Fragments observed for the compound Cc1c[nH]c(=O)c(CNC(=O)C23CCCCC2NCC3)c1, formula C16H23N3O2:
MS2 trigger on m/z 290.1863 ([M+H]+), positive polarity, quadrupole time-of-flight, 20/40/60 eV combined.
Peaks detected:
82.0652 : 2, 94.0656 : 5, 95.0861 : 6, 122.0607 : 24, 122.0969 : 2, 124.1127 : 56, 139.0871 : 4, 152.1077 : 3
169.1342 : 6, 272.1768 : 3, 290.1868 : 100
Ion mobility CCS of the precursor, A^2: 171.6
